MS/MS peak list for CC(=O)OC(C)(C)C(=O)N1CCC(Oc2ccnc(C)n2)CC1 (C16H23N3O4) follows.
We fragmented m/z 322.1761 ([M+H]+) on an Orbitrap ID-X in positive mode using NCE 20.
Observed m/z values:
strong (>30%): 84.0804 111.0550
medium (5-30%): 129.0544 82.0648 152.1069 59.0488
weak (<5%): 212.1285 322.1767
